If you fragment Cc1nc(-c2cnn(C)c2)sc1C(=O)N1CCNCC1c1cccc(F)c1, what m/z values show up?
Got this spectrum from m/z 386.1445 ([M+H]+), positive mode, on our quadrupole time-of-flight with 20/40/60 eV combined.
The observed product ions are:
(70.9956,2)
(108.0560,8)
(109.0452,6)
(112.0218,2)
(125.0171,35)
(137.0170,3)
(137.0634,3)
(138.0713,2)
(139.0330,4)
(147.0607,2)
(178.0435,16)
(180.0578,12)
(181.1142,2)
(206.0385,35)
(207.0928,5)
(208.0407,3)
(249.0804,5)
(386.1451,100)
CCS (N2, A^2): 193.6
